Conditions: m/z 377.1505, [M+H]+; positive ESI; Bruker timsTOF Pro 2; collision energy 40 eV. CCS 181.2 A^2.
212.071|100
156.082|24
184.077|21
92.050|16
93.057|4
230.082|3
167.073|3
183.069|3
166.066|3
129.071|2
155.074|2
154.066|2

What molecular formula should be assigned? C22H20N2O4. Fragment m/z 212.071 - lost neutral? C9H11NO2. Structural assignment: O=C(NC(Cc1ccccc1)C(=O)O)c1cccc(OCc2cccnc2)c1.
